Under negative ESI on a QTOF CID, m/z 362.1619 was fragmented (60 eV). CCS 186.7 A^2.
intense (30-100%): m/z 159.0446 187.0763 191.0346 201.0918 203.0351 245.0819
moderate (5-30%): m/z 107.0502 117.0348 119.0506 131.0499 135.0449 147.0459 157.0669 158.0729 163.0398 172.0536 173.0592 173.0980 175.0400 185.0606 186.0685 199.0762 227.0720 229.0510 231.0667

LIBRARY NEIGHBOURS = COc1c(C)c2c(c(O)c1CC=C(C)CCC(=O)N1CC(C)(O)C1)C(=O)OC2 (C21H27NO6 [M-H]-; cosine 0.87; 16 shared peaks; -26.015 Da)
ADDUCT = [M-H]-
FORMULA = C19H25NO6
SMILES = C(Cc1c(O)c2c(c(C)c1OC)COC2=O)=C(C)CCC(=O)NOCC
